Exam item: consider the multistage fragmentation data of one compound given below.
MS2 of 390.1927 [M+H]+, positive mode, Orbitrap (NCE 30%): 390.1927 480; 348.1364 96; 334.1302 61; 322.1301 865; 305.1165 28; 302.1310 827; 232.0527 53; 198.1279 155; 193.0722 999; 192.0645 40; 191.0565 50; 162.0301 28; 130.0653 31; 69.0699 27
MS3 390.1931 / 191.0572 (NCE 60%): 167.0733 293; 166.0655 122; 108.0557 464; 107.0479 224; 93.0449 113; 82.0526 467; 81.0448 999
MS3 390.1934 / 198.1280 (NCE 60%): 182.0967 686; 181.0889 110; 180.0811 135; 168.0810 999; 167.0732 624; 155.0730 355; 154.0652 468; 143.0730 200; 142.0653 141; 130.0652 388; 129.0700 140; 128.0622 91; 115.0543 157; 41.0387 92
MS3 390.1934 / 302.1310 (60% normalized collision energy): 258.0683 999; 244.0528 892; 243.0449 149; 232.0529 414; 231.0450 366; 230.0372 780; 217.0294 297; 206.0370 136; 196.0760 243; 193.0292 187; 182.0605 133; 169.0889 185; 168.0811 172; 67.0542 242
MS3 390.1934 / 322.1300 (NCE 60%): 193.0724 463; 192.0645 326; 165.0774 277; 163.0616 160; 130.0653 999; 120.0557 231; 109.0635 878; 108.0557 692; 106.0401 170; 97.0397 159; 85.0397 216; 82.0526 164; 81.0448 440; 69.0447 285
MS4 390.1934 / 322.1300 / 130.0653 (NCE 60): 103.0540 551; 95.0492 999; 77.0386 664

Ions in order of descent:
C22H24N5O2+, minus C14H17N gives C8H7N4O2+
C22H24N5O2+, minus C8H8N4O2 gives C14H16N+
C22H24N5O2+, minus C3H8N2O gives C19H16N3O+
C22H24N5O2+, minus C5H8 gives C17H16N5O2+, minus C8H8N4O2 gives C9H8N+
Question: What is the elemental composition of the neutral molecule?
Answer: C22H23N5O2
Question: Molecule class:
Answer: Indoles and derivatives / Pyrroloindoles
Question: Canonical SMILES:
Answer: O=C1NC(=Cc2cnc[nH]2)C(=O)N2C1CC1(C(C)(C)C=C)c3ccccc3NC21
Question: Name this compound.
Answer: Roquefortine C
